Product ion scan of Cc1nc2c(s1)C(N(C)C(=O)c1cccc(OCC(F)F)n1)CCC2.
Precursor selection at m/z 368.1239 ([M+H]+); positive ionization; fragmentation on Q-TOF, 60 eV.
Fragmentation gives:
Medium [5–30 %]: 77.039 / 93.021 / 94.030 / 138.038 / 167.064
Tall [> 30 %]: 111.027 / 152.054 / 158.042
Collision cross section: 181.6
